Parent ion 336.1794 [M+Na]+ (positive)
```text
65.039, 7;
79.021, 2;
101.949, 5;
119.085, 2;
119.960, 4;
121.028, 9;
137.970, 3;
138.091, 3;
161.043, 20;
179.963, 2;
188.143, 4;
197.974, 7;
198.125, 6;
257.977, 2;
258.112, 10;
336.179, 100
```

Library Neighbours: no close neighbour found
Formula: C17H23N5O
Precursor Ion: C17H23N5NaO+
Smiles: C1(c2ccc(C)cc2C)CCN(C(=O)Nc2nc(C)n(C)n2)C1
Name: N-(1,5-dimethyl-1H-1,2,4-triazol-3-yl)-3-(2,4-dimethylphenyl)pyrrolidine-1-carboxamide
Instrument: Orbitrap ID-X, MSn scans merged into one pseudo-MS2
Collision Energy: stepped or merged NCE 20/40/45/60
